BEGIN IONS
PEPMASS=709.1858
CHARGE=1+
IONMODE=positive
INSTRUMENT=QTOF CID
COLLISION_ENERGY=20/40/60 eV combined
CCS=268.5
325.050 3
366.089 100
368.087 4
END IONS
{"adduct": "[2M+Na]+", "neutral_mass": "343.0991", "formula": "C17H17N3O3S"}
